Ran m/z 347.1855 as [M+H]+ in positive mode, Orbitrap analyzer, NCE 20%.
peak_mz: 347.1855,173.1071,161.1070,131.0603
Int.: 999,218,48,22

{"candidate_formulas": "C11H20F2N10O (-2.1 ppm), C21H22N4O (-3.3 ppm), C10H27FN6O4S (-4.7 ppm); 23 CHNOPSFCl formulas within 5 ppm", "formula": "C21H22N4O", "fragments": "173.1071 C11H13N2+, 161.1070 C10H13N2+", "name": "2-(1H-INDOL-3-YL)-N-{[1-(PROPAN-2-YL)-1H-1,3-BENZODIAZOL-5-YL]METHYL}ACETAMIDE", "smiles": "CC(C)n1cnc2cc(CNC(=O)Cc3c[nH]c4ccccc34)ccc21"}
